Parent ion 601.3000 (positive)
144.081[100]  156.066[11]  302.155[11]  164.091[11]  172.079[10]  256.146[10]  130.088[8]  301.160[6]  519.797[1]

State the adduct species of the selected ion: [2M+H]+. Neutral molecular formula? C17H20N2O3. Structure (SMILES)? c1[nH]c2c(C)cccc2c1CC(=O)N1CCCC(C(=O)O)C1. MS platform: Bruker timsTOF Pro 2. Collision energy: 60 eV. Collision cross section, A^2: 230.4.
